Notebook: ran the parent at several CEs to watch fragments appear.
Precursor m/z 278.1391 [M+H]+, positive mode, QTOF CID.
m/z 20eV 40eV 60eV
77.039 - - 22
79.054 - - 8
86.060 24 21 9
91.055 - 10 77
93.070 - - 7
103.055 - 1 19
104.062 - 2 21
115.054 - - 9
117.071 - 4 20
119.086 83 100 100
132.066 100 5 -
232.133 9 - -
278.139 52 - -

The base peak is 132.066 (C5H10NO3+) when the collision energy is low and 119.086 (C9H11+) when it is high.
{"fragments": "132.066 C5H10NO3+; 119.086 C9H11+; 117.071 C9H9+; 104.062 C8H8+; 103.055 C8H7+; 91.055 C7H7+; 86.060 C4H8NO+; 77.039 C6H5+", "formula": "C15H19NO4", "smiles": "Cc1ccc(C)c(CC(=O)N2CCOC(C(=O)O)C2)c1"}
